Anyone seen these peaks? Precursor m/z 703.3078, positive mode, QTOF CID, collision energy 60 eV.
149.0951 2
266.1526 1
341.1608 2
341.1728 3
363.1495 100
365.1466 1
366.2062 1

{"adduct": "[2M+Na]+", "formula": "C20H21FN2O2", "rdbe": "11", "groups": "amide, aniline nitrogen, benzene ring, morpholine, aryl fluoride", "smiles": "O=C(Nc1cc(F)cc(N2CCOCC2)c1)c1ccc2c(c1)CCC2"}
